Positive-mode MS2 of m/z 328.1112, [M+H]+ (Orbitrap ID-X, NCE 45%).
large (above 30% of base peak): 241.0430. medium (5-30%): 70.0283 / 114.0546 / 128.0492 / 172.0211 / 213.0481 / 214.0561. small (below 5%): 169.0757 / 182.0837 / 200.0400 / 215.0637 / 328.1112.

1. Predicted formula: C17H17N3O2S
2. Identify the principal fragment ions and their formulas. 241.0430 C13H9N2OS+, 214.0561 C12H10N2S+, 213.0481 C12H9N2S+, 200.0400 C11H8N2S+, 114.0546 C5H8NO2+, 70.0283 C3H4NO+
3. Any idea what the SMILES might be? Cc1nn(-c2ccccc2)c2sc(C(=O)N3CCOCC3)cc12
